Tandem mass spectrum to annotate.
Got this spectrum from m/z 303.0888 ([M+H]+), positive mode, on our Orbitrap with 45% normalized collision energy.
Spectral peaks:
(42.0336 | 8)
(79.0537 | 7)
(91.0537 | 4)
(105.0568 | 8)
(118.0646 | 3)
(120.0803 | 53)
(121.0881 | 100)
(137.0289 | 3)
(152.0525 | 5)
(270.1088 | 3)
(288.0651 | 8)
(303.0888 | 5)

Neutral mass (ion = [M+H]+): 303.0888 - 1.0073 = 302.0815 Da.
Got 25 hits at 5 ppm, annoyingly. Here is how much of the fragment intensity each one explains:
C14H11FN4O3 0.0 ppm, 94%
C12H13F3N4S +0.7 ppm, 100%
C9H12ClFN8O +2.8 ppm, 94%
C9H14F4N4OS -3.1 ppm, 95%
C9H20ClFN4S2 +4.4 ppm, 95%
Highest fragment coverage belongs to C12H13F3N4S, which deviates by +0.7 ppm and has RDBE 7.
Interpreting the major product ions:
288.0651 C11H11F3N4S+, loss of a methyl radical (CH3)
120.0803 C8H10N+, loss of C4H4F3N3S
91.0537 C7H7+, loss of C5H7F3N4S
79.0537 C6H7+, loss of C6H7F3N4S
42.0336 C2H4N+, loss of C10H10F3N3S
Substructures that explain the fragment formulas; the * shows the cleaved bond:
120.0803 *c1cccc(N(C)C)c1
79.0537 *c1cccc(*)c1
Pretty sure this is CN(C)c1cccc(-n2c(C(F)(F)F)nn(C)c2=S)c1 - formula checks out as C12H13F3N4S.
